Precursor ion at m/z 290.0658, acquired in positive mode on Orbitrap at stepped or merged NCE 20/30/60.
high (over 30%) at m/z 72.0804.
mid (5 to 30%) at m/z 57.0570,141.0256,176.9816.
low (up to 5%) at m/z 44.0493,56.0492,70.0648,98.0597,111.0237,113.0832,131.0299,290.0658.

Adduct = [M+H]+
Candidate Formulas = C12H13F2NO3S (+0.4 ppm), C9H12ClN5O4 (+2.6 ppm), C8H20NO4PS2 (+4.8 ppm); 24 CHNOPSFCl formulas within 5 ppm
Formula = C12H13F2NO3S
Fragments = 176.9816 C6H3F2O2S+; 98.0597 C5H8NO+; 72.0804 C4H10N+; 57.0570 C3H7N+; 44.0493 C2H6N+
Smiles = C1CC1N(C)C(=O)CS(=O)(=O)c1cc(F)ccc1F
